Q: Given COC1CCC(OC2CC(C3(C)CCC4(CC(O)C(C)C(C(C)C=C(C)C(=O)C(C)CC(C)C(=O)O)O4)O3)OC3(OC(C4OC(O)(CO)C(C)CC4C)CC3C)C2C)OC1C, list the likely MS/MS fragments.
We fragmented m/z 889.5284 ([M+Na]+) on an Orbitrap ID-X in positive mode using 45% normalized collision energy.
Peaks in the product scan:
strong (>30%): 293.1727 447.2364 321.1677 263.1253 491.2615 429.2264 473.2477
